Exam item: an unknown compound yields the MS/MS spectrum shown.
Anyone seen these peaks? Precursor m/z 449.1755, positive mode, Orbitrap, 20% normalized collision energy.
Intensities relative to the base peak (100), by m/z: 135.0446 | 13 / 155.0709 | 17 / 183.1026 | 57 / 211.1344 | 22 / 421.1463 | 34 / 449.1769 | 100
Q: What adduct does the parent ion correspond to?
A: [M+H]+
Q: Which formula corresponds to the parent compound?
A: C22H28N2O6S
Q: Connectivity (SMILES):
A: O=C(Nc1ccc(N2CCCS2(=O)=O)cc1)c1cc(OCC)c(OCC)c(OCC)c1
